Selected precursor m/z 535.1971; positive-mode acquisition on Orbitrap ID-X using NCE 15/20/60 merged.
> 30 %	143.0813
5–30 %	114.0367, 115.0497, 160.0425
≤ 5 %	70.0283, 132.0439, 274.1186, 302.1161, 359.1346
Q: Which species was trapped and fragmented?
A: [M+NH4]+
Q: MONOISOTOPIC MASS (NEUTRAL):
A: 517.1631
Q: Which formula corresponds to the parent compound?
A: C23H27N5O7S
Q: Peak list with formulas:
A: 160.0425 C6H10NO2S+, 143.0813 C6H11N2O2+, 115.0497 C4H7N2O2+, 114.0367 C5H8NS+
Q: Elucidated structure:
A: CCN1CCN(C(=O)NC(C(=O)NC2C(=O)N3C2SC(C)(C)C3C(=O)O)c2ccccc2)C(=O)C1=O
Q: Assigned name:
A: piperacillin
